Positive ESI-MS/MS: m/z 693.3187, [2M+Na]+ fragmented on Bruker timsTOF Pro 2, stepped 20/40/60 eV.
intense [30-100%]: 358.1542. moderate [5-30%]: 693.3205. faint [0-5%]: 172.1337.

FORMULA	C17H22FN3O3
FRAGMENTS	358.1542 C17H22FN3NaO3+
SMILES	COCC(O)CN1CCCCC1c1nnc(-c2ccccc2F)o1
